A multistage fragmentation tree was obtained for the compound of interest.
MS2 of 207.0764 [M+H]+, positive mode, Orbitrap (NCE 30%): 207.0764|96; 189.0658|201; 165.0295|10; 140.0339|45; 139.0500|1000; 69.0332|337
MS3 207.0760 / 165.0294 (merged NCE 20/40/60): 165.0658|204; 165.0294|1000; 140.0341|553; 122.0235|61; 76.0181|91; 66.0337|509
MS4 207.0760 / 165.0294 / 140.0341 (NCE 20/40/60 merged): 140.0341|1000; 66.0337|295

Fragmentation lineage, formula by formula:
C10H11N2O3+, minus C3H6 gives C7H5N2O3+
1. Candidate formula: C10H10N2O3
2. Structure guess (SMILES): O=C(O)c1ccnc(NC(=O)C2CC2)c1
